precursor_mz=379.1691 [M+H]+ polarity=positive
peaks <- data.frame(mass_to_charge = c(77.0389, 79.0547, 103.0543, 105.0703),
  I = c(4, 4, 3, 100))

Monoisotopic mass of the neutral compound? 378.1613
What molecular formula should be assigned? C19H26N2O4S
Give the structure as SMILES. CCN(C(=O)C1CC(=O)N(Cc2ccc(C)cc2)C1)C1CCS(=O)(=O)C1
Exam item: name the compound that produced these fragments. N-(1,1-dioxo-1lambda6-thiolan-3-yl)-N-ethyl-1-[(4-methylphenyl)methyl]-5-oxopyrrolidine-3-carboxamide
Which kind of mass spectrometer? Bruker timsTOF Pro 2
CE: 40 eV
Collision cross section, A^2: 186.5
